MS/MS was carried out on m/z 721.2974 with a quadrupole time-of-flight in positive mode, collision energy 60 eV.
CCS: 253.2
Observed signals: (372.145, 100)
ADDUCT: [2M+Na]+
FORMULA: C19H19N5O2
